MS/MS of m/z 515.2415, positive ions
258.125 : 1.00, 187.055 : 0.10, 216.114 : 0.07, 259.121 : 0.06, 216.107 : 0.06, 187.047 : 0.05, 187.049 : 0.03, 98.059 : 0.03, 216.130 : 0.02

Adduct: [2M+H]+
Neutral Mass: 257.1164
Formula: C14H15N3O2
Smiles: Cc1nc(-c2cccc(C(=O)N3CCCC3)c2)no1
Instrument: Bruker timsTOF Pro 2
Collision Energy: 40 eV
Ccs: 221.2
